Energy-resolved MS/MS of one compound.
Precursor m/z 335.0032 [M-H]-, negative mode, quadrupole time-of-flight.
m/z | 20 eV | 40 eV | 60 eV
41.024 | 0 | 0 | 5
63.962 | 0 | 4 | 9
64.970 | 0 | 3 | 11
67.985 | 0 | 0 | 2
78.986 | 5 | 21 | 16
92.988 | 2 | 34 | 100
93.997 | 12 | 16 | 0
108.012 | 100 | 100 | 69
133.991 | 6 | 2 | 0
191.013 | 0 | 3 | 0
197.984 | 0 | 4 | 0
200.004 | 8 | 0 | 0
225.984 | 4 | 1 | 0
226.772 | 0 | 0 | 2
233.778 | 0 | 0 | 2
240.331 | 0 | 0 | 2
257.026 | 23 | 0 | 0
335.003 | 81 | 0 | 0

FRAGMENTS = 108.012 C2H6NO2S-; 93.997 CH4NO2S-; 78.986 CH3O2S-; 64.970 HO2S-
FORMULA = C12H14Cl2N2O3S
SMILES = CNS(=O)(=O)CC(=O)N1CCc2cc(Cl)cc(Cl)c2C1
